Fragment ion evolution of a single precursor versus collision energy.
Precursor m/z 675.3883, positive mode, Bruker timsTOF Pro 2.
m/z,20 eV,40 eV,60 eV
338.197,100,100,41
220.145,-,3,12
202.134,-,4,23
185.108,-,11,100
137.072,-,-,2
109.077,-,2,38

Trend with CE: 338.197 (C19H24N5O+) dominant early, 185.108 (C12H13N2+) dominant late.
{"adduct": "[2M+H]+", "fragments": "338.197 C19H24N5O+, 220.145 C12H18N3O+, 202.134 C12H16N3+, 185.108 C12H13N2+, 109.077 C6H9N2+", "formula": "C19H23N5O", "smiles": "Cc1n[nH]c(C)c1CC(=O)NC1CCCN(c2ccccc2C#N)C1"}
